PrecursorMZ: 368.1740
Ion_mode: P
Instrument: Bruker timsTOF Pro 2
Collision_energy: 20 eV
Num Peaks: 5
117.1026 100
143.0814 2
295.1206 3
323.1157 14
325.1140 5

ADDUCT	[M+H]+
FORMULA	C18H26ClN3O3
FRAGMENTS	323.1157 C16H20ClN2O3+; 117.1026 C5H13N2O+
SMILES	CCNC(=O)C(C)NC(=O)NCC1(c2cccc(Cl)c2)CCOCC1
